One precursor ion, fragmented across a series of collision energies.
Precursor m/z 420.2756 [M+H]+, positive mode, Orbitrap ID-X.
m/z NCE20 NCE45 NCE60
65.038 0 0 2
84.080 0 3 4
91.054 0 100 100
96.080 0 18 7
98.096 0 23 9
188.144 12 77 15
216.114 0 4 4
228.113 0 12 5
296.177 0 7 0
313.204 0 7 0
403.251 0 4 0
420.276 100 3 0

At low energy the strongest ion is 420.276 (C25H34N5O+), but at high energy 91.054 (C7H7+) outgrows it.
formula	C25H33N5O
smiles	CC1CN(CC2CCN(Cc3ccccc3)CC2)C(=O)N(c2cccc(C(=N)N)c2)C1
